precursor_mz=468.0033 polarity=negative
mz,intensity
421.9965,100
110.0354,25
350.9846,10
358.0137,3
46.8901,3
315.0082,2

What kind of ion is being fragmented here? [M+HCOO]-
Monoisotopic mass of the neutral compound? 423.0057
Predicted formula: C17H12Cl3N5O2
What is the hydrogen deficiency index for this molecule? 13
Which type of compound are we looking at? Benzophenones
Substructures: amide; ketone; benzene ring; aryl chloride
Molecular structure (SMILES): NC(=O)c1nnn(Cc2cc(Cl)c(C(=O)c3ccc(Cl)cc3)c(Cl)c2)c1N
Best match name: Carboxyamidotriazole
Which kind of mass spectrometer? Orbitrap ID-X
Collision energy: NCE 15%
